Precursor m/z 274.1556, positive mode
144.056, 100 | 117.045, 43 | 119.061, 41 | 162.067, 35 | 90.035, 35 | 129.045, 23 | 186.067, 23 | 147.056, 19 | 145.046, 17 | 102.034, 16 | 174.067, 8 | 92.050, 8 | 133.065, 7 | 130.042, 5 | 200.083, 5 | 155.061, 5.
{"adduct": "[M+H]+", "formula": "C15H19N3O2", "precursor_ion": "C15H20N3O2+", "fragments": "162.067 C8H8N3O+, 144.056 C8H6N3+, 129.045 C8H5N2+, 119.061 C7H7N2+, 117.045 C7H5N2+", "name": "1-ethyl-3-({[(2S)-oxolan-2-yl]methyl}amino)-1,2-dihydroquinoxalin-2-one", "smiles": "CCn1c(=O)c(NCC2CCCO2)nc2ccccc21", "instrument": "Bruker timsTOF Pro 2", "collision_energy": "60 eV", "ccs": "162.4"}
